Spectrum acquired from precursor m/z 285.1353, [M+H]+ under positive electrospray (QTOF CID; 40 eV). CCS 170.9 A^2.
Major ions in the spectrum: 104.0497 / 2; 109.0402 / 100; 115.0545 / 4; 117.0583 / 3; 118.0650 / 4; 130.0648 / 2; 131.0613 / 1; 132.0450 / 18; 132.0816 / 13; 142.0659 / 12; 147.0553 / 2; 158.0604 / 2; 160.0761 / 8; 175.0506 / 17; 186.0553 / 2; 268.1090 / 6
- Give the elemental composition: C15H16N4O2
- Identify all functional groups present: amide; benzene ring; pyrazole
- Compound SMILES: Cn1nccc1C(=O)N1CCCc2cc(C(N)=O)ccc21
